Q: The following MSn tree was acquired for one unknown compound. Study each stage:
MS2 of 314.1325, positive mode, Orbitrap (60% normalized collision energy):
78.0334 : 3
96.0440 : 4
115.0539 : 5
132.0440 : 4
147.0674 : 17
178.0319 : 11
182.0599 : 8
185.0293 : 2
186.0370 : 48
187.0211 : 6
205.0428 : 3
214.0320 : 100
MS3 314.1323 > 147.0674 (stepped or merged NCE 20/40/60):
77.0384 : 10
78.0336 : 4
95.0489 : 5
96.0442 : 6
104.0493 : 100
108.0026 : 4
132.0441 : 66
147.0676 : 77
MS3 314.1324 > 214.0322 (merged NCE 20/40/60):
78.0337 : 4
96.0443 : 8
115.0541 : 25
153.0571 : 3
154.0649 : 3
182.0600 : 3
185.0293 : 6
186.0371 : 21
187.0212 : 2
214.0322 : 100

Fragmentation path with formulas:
C17H20N3OS+ -(C8H11N2S)-> C9H9NO+
C17H20N3OS+ -(C5H12N2)-> C12H8NOS+
- Note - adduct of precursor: [M+H]+
- What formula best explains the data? C17H19N3OS
- So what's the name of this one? 1-methyl-4-{[2-(phenylsulfanyl)-3-pyridinyl]carbonyl}piperazine
- Can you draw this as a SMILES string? CN1CCN(C(=O)c2cccnc2Sc2ccccc2)CC1
